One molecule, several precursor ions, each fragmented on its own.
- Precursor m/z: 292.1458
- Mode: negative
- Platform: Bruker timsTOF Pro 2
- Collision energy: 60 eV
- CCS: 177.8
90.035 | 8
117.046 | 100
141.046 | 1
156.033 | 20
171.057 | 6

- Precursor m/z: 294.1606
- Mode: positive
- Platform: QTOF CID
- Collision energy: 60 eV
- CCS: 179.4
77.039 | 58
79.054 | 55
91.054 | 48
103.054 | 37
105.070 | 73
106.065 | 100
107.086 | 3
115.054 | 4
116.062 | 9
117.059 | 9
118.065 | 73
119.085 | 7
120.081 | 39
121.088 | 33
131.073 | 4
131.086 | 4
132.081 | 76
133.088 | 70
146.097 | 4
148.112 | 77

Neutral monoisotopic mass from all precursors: 293.1531 from 292.1458 as [M-H]-, 293.1533 from 294.1606 as [M+H]+.
- Write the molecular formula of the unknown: C18H19N3O
- Which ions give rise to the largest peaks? from the [M+H]+ precursor, 148.112 C10H14N+; 132.081 C9H10N+; 118.065 C8H8N+; 106.065 C7H8N+; 105.070 C8H9+
- Give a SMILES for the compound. Cc1cccc(NC(C)C(=O)Nc2cccc(C#N)c2)c1C
- Name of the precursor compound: N-(3-cyanophenyl)-2-[(2,3-dimethylphenyl)amino]propanamide
